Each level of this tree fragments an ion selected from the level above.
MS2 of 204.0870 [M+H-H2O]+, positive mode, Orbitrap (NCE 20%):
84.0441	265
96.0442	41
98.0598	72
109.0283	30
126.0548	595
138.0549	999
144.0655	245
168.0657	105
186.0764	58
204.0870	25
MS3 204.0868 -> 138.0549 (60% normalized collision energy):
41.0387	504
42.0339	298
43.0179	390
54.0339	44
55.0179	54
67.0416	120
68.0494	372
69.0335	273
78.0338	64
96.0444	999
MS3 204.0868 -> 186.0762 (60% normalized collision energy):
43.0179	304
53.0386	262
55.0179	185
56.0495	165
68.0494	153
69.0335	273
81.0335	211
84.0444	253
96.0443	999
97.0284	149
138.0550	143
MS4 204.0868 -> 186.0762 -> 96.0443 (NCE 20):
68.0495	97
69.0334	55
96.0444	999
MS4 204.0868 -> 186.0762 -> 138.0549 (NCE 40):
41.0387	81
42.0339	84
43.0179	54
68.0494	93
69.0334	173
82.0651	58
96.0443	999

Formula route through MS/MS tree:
C8H14NO5+ -(CH6O3)-> C7H8NO2+
C8H14NO5+ -(H2O)-> C8H12NO4+ -(C3H6O3)-> C5H6NO+
C8H14NO5+ -(H2O)-> C8H12NO4+ -(CH4O2)-> C7H8NO2+
Deduce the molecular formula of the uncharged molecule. C8H15NO6
2D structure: CC(=O)NC1C(O)OC(CO)C(O)C1O
Has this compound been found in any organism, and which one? Homo sapiens, Escherichia coli and others
